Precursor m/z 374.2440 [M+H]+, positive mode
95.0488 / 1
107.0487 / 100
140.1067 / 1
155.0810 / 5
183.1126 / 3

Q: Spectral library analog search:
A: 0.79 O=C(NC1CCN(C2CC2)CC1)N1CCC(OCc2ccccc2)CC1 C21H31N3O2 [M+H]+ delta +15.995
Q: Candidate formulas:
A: C13H33ClFN7O2 (-0.3 ppm), C21H31N3O3 (+0.5 ppm), C11H29F2N9O3 (+1.6 ppm), C16H32ClN7O (+2.8 ppm), C15H32N7O2P (+3.3 ppm); 17 CHNOPSFCl formulas within 5 ppm
Q: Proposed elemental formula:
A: C21H31N3O3
Q: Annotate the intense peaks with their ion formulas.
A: 155.0810 C7H11N2O2+, 107.0487 C7H7O+
Q: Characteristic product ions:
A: 107.0487 = hydroxybenzyl
Q: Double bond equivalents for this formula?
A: 8
Q: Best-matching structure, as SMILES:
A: O=C(NCc1ccc(OC2CCCC2)cc1)N1CCC(N2CCOCC2)C1
Q: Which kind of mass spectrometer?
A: Orbitrap ID-X
Q: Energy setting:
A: NCE 60%
